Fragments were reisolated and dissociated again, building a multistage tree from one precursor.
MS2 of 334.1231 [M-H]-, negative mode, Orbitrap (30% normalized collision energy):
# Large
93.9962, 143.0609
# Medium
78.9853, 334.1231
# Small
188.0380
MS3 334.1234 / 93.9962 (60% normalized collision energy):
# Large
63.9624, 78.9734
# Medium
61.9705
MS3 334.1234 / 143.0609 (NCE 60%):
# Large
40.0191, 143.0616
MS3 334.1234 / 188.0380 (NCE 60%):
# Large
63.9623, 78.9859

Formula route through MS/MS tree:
C16H20N3O3S-, minus C15H16N2O gives CH4NO2S-
C16H20N3O3S-, minus C7H13NO3S gives C9H7N2-
FORMULA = C16H21N3O3S
SMILES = CS(=O)(=O)NC1CC(Cn2ccnc2-c2ccccc2)CC1O
